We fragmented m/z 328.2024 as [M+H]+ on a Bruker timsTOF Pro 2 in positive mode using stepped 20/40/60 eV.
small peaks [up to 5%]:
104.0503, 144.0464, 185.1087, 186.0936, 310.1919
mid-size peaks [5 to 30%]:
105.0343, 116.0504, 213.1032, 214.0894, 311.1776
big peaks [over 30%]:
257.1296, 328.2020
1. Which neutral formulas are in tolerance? C10H27FN7O2P (+1.0 ppm), C19H25N3O2 (+1.4 ppm), C14H25F4N3O (+5.3 ppm), C12H30FN5S2 (+7.5 ppm), C14H23F2N7 (-9.7 ppm); 27 CHNOPSFCl formulas within 10 ppm
2. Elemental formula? C19H25N3O2
3. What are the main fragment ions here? 257.1296 C15H17N2O2+, 214.0894 C13H12NO2+, 213.1032 C13H13N2O+
4. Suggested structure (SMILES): CC(C)c1oc(-c2ccccc2)nc1C(=O)N1CCNC(C)(C)C1
5. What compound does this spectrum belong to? 3,3-dimethyl-1-[2-phenyl-5-(propan-2-yl)-1,3-oxazole-4-carbonyl]piperazine
